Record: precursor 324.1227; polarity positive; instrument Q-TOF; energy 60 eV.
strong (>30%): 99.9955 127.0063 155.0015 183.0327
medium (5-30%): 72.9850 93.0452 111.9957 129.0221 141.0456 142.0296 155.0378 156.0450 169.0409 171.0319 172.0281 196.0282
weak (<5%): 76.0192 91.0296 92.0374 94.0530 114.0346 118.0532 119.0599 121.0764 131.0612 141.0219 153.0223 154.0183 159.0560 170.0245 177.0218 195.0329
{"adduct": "[M+H]+", "formula": "C14H18ClN5O2", "smiles": "CCNc1ncc(C(=O)NC(C)(C)c2noc(C)n2)cc1Cl"}
